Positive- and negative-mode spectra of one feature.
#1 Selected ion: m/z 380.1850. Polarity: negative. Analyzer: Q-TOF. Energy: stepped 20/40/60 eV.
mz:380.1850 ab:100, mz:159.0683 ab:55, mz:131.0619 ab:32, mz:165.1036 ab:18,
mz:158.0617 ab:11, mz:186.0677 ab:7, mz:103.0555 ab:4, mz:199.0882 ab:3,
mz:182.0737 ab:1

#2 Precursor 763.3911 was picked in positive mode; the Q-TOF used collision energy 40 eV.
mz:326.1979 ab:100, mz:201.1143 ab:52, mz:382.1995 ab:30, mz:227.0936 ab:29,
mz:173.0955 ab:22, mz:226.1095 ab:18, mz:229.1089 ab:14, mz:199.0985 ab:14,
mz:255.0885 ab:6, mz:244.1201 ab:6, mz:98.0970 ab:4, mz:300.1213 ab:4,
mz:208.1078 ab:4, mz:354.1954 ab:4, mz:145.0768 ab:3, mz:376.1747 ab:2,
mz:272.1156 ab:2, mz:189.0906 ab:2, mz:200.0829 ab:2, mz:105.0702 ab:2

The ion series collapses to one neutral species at 381.1923 from 380.1850 as [M-H]-; 381.1919 from 763.3911 as [2M+H]+.
1. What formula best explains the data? C19H23N7O2
2. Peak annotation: from the [2M+H]+ precursor, 382.1995 C19H24N7O2+; 300.1213 C13H14N7O2+; 208.1078 C10H14N3O2+; 98.0970 C6H12N+
3. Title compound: N-cyclohexyl-2-(5-{[5-(4-methylphenyl)-2H-1,2,3,4-tetrazol-2-yl]methyl}-1,2,4-oxadiazol-3-yl)acetamide
4. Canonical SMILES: Cc1ccc(-c2nnn(Cc3nc(CC(=O)NC4CCCCC4)no3)n2)cc1
